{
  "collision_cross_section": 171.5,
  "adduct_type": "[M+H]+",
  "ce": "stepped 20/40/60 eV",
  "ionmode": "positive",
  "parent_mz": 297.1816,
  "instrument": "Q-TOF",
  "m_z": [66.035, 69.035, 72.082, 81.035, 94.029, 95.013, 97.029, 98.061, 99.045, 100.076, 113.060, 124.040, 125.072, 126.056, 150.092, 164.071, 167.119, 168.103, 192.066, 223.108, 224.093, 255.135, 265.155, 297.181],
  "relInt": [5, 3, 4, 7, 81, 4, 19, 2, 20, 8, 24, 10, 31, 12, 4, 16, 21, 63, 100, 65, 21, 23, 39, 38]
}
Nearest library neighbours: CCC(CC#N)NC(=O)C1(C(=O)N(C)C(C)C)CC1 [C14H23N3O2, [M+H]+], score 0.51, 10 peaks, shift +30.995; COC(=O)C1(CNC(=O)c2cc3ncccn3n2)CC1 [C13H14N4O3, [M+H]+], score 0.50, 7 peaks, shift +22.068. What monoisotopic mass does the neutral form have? 296.1736. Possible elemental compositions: C15H24N2O4 (+2.4 ppm), C13H26F2N2OS (+3.1 ppm), C14H29ClO4 (-3.8 ppm); 21 CHNOPSFCl formulas within 10 ppm. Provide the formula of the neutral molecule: C15H24N2O4. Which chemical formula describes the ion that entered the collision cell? C15H25N2O4+. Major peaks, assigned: 265.155 C14H21N2O3+, 255.135 C12H19N2O4+, 223.108 C11H15N2O3+, 192.066 C10H10NO3+, 168.103 C9H14NO2+, 125.072 C6H9N2O+, 113.060 C6H9O2+, 94.029 C5H4NO+. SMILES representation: O=C(N(C)C(C)C)C1(C(=O)NCC2(C(=O)OC)CC2)CC1.
